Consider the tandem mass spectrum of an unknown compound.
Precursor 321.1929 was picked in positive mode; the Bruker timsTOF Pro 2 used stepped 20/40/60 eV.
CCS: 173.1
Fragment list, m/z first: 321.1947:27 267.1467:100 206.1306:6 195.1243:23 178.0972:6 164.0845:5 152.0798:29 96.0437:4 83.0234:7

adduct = [M+H]+
formula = C16H24N4O3
smiles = COc1ccnc(N2CCN(C(=O)C(C)OCC3CC3)CC2)n1
